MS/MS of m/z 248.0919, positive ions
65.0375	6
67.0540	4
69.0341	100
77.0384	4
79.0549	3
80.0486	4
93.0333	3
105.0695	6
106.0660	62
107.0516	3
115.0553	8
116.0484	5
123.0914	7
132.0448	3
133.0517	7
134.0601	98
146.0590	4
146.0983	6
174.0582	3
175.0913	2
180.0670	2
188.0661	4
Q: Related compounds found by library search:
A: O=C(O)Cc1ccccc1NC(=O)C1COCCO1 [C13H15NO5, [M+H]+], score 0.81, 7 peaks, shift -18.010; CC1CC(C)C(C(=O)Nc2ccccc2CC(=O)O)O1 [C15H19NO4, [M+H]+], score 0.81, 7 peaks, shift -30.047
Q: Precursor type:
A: [M+H]+
Q: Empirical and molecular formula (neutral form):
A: C13H13NO4
Q: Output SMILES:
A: O=C(O)C1CN(C(=O)C2CC2)c2ccccc2O1
Q: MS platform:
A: Bruker timsTOF Pro 2
Q: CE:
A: 40 eV
Q: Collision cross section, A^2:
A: 148.8
